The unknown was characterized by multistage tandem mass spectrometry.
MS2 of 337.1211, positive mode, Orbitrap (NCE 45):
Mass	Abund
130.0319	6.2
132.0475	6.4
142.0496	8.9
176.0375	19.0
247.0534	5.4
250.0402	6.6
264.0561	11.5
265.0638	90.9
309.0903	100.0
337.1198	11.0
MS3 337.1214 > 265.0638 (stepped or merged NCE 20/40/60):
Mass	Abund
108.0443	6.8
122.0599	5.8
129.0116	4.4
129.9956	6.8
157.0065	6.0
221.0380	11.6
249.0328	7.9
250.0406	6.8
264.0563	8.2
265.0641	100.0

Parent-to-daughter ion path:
C16H21N2O4S+ -(C4H8O)-> C12H13N2O3S+
Q: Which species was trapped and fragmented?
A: [M+H]+
Q: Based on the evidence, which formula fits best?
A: C16H20N2O4S
Q: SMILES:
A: c1(N=c2sc(C(=O)OCC)c(C)n2CCO)ccc(OC)cc1
